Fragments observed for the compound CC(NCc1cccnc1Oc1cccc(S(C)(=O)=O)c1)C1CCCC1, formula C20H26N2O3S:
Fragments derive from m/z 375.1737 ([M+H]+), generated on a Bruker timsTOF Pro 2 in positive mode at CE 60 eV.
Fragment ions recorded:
tall: 182.061 [C12H8NO+]. medium: 184.076 [C12H10NO+]. short: 154.066 [C11H8N+].
